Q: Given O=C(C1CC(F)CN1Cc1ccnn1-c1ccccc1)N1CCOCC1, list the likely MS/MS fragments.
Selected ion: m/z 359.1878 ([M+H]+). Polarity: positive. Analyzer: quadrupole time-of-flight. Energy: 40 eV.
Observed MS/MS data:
**>30%** 157.077 [C7H10FN2O+]; 130.066 [C6H9FNO+]
**5-30%** 117.058
**<5%** 156.070 [C7H9FN2O+]
